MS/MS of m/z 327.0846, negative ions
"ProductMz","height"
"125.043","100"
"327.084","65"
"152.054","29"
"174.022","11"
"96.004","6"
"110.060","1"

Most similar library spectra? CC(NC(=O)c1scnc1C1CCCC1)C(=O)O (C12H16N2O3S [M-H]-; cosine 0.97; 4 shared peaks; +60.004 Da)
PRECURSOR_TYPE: [M-H]-
Predicted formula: C14H20N2O3S2
Can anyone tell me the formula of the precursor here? C14H19N2O3S2-
Fragmentation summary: 174.022 C6H8NO3S-; 152.054 C8H10NS-; 96.004 C5H4S-
Putative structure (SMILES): O=C(NC1CCS(=O)(=O)CC1)c1scnc1C1CCCC1
Molecule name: 4-cyclopentyl-N-(1,1-dioxo-1lambda6-thian-4-yl)-1,3-thiazole-5-carboxamide
Instrument: Bruker timsTOF Pro 2
CE: stepped 20/40/60 eV
CCS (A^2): 177.8
